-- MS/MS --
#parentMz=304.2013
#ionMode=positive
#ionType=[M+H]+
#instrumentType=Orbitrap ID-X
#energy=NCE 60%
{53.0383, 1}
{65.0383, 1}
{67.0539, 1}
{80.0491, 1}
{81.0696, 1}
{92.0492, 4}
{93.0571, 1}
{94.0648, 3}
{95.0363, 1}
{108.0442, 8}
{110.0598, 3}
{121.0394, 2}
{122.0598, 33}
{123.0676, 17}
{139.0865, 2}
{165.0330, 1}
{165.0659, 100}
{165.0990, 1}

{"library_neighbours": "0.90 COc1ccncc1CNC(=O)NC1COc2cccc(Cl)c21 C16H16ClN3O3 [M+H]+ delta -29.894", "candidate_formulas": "C12H25F4N3O (+2.1 ppm), C17H25N3O2 (-2.2 ppm), C10H22FN9O (+2.9 ppm); 5 CHNOPSFCl formulas within 5 ppm", "formula": "C17H25N3O2", "fragments": "165.0659 C8H9N2O2+; 123.0676 C7H9NO+; 122.0598 C7H8NO+; 108.0442 C6H6NO+; 92.0492 C6H6N+", "groups": "methoxy; urea; pyridine", "smiles": "COc1ccncc1CNC(=O)NC1CC1C1CCCCC1"}
